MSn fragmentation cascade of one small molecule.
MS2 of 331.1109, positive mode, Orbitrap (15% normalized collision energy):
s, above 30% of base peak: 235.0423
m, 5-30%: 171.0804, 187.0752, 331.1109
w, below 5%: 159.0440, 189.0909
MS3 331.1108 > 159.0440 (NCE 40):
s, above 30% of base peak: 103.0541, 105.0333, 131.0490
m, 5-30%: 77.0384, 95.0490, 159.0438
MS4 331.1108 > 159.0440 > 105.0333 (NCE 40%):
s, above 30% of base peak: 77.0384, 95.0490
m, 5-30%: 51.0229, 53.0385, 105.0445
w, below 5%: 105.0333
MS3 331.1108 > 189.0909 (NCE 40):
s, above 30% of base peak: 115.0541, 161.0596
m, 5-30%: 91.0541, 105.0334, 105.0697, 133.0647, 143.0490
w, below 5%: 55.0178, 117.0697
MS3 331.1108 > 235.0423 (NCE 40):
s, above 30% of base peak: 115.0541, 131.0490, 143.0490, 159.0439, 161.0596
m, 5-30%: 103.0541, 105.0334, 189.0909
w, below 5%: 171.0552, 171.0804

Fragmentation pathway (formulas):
C17H19N2O3S+ -(C5H8N2)-> C12H11O3S+
1. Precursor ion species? [M+H]+
2. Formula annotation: C17H18N2O3S
3. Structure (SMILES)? CCOc1ccc(S(=O)(=O)n2ccnc2CC)c2ccccc12
